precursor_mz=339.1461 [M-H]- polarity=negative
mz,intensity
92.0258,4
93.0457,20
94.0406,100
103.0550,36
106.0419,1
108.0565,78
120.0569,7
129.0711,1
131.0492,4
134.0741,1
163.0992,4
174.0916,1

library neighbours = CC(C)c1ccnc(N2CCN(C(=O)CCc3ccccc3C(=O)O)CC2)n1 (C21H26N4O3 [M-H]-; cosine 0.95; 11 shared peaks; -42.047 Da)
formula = C18H20N4O3
smiles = O=C(O)c1ccccc1CCC(=O)N1CCN(c2ncccn2)CC1
instrument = Bruker timsTOF Pro 2
collision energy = 60 eV
ccs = 186.0
